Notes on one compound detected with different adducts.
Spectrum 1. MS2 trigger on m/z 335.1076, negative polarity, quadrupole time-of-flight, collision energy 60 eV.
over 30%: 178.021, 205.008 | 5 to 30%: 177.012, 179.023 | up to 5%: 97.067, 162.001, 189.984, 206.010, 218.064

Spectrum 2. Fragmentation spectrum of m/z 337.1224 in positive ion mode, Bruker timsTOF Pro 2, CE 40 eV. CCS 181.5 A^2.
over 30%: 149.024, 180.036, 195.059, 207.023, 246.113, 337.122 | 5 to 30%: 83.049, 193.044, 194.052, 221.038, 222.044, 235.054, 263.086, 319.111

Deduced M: 336.1149 from 335.1076 as [M-H]-; 336.1151 from 337.1224 as [M+H]+.
{"formula": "C16H20N2O4S", "fragments": "from the [M-H]- precursor, 205.008 C9H5N2O2S-, 178.021 C8H6N2OS-, 177.012 C8H5N2OS-, 162.001 C8H4NOS-, 97.067 C6H9O-", "smiles": "COc1cc2nc(C)sc2cc1NC(=O)CC(C)(C)CC(=O)O", "name": "4-[(5-methoxy-2-methyl-1,3-benzothiazol-6-yl)carbamoyl]-3,3-dimethylbutanoic acid"}
